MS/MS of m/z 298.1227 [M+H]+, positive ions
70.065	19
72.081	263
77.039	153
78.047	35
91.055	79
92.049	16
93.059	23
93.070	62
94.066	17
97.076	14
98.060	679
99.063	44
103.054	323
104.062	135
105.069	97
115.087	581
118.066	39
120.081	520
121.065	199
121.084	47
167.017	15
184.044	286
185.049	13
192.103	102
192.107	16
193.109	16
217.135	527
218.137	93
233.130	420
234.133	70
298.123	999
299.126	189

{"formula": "C13H19N3O3S", "precursor_ion": "C13H20N3O3S+", "diagnostic_ions": "91.055 = benzyl/tropylium; 77.039 = phenyl", "smiles": "CC(NC(=O)N1CCCC1)c1ccc(S(N)(=O)=O)cc1", "instrument": "Bruker timsTOF Pro 2", "collision_energy": "20/40/60 eV combined", "ccs": "174.4"}
